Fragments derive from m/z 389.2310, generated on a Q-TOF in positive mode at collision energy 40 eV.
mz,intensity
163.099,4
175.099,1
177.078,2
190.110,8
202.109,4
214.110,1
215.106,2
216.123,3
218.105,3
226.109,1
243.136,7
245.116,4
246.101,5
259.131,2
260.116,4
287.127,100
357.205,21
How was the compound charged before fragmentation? [M+H]+
Provide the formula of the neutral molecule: C19H28N6O3
Annotated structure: COCCn1c(=O)c2c(nc(-n3nc(C)cc3C)n2CCC(C)C)n(C)c1=O
